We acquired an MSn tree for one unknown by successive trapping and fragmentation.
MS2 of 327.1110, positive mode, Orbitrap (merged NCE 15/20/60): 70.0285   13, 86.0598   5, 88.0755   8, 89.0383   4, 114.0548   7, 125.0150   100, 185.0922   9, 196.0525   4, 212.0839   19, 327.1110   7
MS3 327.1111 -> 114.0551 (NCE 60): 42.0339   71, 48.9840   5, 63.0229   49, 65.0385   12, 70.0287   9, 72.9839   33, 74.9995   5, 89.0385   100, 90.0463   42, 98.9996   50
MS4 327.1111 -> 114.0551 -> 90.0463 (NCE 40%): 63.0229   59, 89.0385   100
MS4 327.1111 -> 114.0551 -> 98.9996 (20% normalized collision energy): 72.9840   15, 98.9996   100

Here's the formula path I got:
C15H20ClN2O4+ -(C10H12ClNO2)-> C5H8NO2+
Which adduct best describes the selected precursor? [M+H]+. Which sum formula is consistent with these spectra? C15H19ClN2O4. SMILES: O=C(O)CCN(Cc1ccc(Cl)cc1)C(=O)N1CCOCC1.
